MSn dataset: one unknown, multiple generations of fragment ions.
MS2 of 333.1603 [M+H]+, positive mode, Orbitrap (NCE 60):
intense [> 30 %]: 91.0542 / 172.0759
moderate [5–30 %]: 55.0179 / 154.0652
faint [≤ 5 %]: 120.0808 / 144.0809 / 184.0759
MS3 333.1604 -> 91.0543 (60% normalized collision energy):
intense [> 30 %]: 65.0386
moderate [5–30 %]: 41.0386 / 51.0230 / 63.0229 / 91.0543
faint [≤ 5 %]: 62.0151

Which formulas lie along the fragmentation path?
C21H21N2O2+ -(C14H14N2O2)-> C7H7+
formula	C21H20N2O2
class	Organoheterocyclic compounds > Benzoxazines
smiles	c1(CN2COc3ccc4cccc(NC(C)=O)c4c3C2)ccccc1
name	N-(2-benzyl-2,3-dihydro-1H-naphtho[1,2-e][1,3]oxazin-10-yl)acetamide
